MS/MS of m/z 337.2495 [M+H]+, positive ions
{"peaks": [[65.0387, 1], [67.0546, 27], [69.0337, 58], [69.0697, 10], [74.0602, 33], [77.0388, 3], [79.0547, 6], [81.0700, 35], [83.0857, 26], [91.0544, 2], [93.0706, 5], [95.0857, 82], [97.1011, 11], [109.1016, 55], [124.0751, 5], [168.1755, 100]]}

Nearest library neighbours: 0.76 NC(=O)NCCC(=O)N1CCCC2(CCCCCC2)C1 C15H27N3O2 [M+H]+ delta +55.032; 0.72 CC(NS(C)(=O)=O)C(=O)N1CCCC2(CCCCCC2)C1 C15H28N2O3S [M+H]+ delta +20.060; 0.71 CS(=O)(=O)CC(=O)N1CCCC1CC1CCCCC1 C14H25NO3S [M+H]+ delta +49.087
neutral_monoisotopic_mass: 336.2413
Possible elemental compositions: C19H32N2O3 (+2.8 ppm), C14H33ClN6O (+5.3 ppm), C12H29FN8O2 (+7.4 ppm); 15 CHNOPSFCl formulas within 10 ppm
Which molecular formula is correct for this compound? C19H32N2O3
Label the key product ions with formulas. 168.1755 C11H22N+; 109.1016 C8H13+; 95.0857 C7H11+; 83.0857 C6H11+; 81.0700 C6H9+; 74.0602 C3H8NO+; 69.0337 C4H5O+; 67.0546 C5H7+
Contained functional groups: amide; alcohol; piperidine
In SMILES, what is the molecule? CC(O)C(NC(=O)C1CC1)C(=O)N1CCCC2(CCCCCC2)C1
Instrument: Bruker timsTOF Pro 2
CE: 60 eV
Collision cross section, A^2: 183.7
